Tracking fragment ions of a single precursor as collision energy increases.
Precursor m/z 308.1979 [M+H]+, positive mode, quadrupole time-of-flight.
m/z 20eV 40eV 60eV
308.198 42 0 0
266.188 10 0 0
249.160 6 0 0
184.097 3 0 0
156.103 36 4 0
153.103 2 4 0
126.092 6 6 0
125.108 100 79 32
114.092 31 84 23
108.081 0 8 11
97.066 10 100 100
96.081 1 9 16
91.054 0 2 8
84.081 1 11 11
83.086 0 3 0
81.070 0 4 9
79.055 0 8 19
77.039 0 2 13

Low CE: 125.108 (C7H13N2+) most intense. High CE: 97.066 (C6H9O+) most intense.
Main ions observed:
266.188 C14H24N3O2+, 156.103 C8H14NO2+, 125.108 C7H13N2+, 114.092 C6H12NO+, 108.081 C7H10N+, 97.066 C6H9O+, 96.081 C6H10N+, 84.081 C5H10N+
Assigned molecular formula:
C16H25N3O3
What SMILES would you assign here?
CC(=O)NC(c1nc(C2CCCCC2)no1)C1CCOCC1
Identity:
N-[(3-cyclohexyl-1,2,4-oxadiazol-5-yl)(oxan-4-yl)methyl]acetamide
